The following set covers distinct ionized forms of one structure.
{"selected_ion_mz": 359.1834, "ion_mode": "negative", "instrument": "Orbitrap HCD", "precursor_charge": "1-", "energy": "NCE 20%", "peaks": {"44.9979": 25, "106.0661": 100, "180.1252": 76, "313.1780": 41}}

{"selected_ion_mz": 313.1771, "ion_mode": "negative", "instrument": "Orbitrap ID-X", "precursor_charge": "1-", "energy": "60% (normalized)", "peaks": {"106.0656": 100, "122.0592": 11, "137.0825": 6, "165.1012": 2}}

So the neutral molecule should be 314.1852 from 359.1834 as [M+HCOO]-, 314.1844 from 313.1771 as [M-H]-.
formula: C16H22N6O
fragments: from the [M-H]- precursor, 137.0825 C6H9N4-, 106.0656 C7H8N-
smiles: N(C(=O)Nc1cnc(N(C)C)nc1N(C)C)c1ccccc1C
